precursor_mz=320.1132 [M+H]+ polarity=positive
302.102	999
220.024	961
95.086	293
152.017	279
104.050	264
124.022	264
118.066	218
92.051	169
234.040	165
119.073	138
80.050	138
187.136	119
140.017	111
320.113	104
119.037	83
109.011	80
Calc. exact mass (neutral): 319.1054. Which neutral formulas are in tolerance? C14H17ClF3N3 (-1.2 ppm), C14H19F2NO3S (+1.7 ppm), C11H24Cl2FN3S (+2.3 ppm), C10H21ClF2N3O2P (+9.8 ppm); 55 CHNOPSFCl formulas within 10 ppm. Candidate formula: C14H19F2NO3S. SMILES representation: C1(C(O)CNc2ccccc2S(=O)(=O)C(F)F)CCCC1. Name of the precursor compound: 1-cyclopentyl-2-[(2-difluoromethanesulfonylphenyl)amino]ethan-1-ol. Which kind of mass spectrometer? Bruker timsTOF Pro 2. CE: 20/40/60 eV combined. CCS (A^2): 168.3.
